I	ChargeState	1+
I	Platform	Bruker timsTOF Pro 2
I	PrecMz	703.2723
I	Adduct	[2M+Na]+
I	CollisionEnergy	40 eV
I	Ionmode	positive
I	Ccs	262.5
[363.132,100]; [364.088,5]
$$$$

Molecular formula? C19H20N2O4
Annotated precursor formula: C38H40N4NaO8+
Fragmentation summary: 363.132 C19H20N2NaO4+
